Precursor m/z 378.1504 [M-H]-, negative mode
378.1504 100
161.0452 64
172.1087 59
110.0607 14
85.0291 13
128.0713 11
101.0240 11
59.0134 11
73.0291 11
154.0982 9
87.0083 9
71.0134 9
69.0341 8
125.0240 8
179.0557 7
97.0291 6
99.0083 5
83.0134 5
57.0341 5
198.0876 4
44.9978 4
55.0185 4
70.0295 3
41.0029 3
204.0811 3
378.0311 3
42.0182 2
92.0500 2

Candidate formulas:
C13H28F3N3O2S2 (+0.5 ppm), C15H23F6NO3 (-1.4 ppm), C14H24F2N5O3P (-2.1 ppm), C15H24ClF2N5O2 (-2.6 ppm), C14H25N3O9 (-3.7 ppm); 42 CHNOPSFCl formulas within 5 ppm
What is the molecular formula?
C14H25N3O9
Main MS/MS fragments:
172.1087 C7H14N3O2-, 161.0452 C6H9O5-, 128.0713 C6H10NO2-, 110.0607 C6H8NO-, 85.0291 C4H5O2-
Likely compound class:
Carbohydrates and carbohydrate conjugates
Connectivity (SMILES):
CC1OC(OC2C(O)C(O)C(O)C(O)C2O)C(N)CC1N=C(N)C(=O)O
Identity:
Kasuminl
Known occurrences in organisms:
Streptomyces kasugaensis, Streptomyces celluloflavus
Which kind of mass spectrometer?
Orbitrap ID-X
Collision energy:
merged NCE 20/30/60
